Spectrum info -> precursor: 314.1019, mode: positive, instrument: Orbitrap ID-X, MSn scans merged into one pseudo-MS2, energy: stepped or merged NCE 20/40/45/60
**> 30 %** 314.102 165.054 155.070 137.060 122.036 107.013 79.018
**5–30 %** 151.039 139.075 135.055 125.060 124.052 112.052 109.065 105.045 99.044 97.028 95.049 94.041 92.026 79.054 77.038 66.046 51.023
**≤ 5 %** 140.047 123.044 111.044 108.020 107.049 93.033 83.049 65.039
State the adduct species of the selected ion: [M+H]+. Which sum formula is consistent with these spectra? C17H15NO5. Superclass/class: Isocoumarans. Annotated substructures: lactone; amide; methoxy; benzene ring. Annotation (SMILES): O(C)c1cc(OC)cc(C(=O)Nc2ccc3c(c2)COC3=O)c1.
